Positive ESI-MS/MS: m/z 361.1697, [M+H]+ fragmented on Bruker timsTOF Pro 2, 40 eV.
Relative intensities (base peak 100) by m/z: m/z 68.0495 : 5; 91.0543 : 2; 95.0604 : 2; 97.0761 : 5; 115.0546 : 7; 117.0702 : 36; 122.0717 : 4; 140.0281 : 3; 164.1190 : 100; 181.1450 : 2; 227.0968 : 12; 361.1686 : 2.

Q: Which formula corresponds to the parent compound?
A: C18H24N4O2S
Q: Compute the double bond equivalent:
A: 9
Q: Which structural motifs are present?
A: sulfonamide; benzene ring
Q: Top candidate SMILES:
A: CC(C)c1nc2n(n1)CCCC2NS(=O)(=O)C1Cc2ccccc2C1
